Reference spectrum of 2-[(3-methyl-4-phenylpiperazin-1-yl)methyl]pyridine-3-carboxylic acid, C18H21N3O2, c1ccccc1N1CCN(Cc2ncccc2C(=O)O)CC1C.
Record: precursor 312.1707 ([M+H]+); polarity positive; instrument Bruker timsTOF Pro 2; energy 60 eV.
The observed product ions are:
mz 174.1159 | I 100.0 | ann C11H14N2+
mz 134.0971 | I 69.2 | ann C9H12N+
mz 159.0921 | I 58.5 | ann C10H11N2+
mz 118.0660 | I 49.0 | ann C8H8N+
mz 120.0812 | I 44.6 | ann C8H10N+
mz 106.0658 | I 43.4 | ann C7H8N+
mz 77.0392 | I 36.2 | ann C6H5+
mz 92.0499 | I 34.1 | ann C6H6N+
mz 108.0449 | I 30.0 | ann C6H6NO+
mz 104.0507 | I 26.7 | ann C7H6N+
mz 132.0812 | I 25.7 | ann C9H10N+
mz 136.0395 | I 24.7 | ann C7H6NO2+
mz 173.1079 | I 23.5 | ann C11H13N2+
mz 93.0574 | I 22.8 | ann C6H7N+
mz 145.0766 | I 20.9 | ann C9H9N2+
mz 91.0548 | I 20.0 | ann C7H7+
CCS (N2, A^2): 175.4
